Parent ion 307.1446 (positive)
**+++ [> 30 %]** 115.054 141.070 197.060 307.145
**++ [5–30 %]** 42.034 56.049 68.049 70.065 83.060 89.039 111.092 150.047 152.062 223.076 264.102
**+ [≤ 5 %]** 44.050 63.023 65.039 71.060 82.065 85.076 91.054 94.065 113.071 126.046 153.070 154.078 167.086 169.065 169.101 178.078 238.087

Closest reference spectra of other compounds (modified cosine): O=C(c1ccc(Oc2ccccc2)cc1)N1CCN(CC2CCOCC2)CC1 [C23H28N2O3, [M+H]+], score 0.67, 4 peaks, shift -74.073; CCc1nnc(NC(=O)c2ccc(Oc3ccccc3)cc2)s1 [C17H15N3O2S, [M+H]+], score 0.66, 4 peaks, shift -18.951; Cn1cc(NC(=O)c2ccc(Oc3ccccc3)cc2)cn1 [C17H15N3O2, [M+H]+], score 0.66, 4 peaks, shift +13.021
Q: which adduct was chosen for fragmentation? [M+H]+
Mass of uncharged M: 306.1368
Possible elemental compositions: C13H23ClF4O (-0.1 ppm), C12H18N8S (-0.6 ppm), C10H20FN6O2P (+1.3 ppm), C19H18N2O2 (+1.6 ppm), C17H23O3P (-3.8 ppm); 19 CHNOPSFCl formulas within 5 ppm
Best-fit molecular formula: C19H18N2O2
What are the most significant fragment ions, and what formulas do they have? 197.060 C13H9O2+, 70.065 C4H8N+, 68.049 C4H6N+
How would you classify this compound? Organoheterocyclic compounds > Diazinanes > Piperazines
Which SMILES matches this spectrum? O=c1cc(N2CCNCC2)oc2c(-c3ccccc3)cccc12
MS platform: Orbitrap ID-X, MSn scans merged into one pseudo-MS2
Collision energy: NCE 20/40/60 merged
